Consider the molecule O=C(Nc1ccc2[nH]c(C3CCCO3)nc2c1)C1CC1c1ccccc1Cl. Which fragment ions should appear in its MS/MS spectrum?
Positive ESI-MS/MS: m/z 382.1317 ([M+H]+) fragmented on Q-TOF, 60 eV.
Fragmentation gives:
add_peak(115.055, 27) C9H7+
add_peak(116.063, 24) C9H8+
add_peak(144.058, 100)
add_peak(147.080, 38) C10H11O+
add_peak(171.080, 28)
add_peak(173.095, 34)
add_peak(185.095, 32)
add_peak(186.103, 30) C11H12N3+
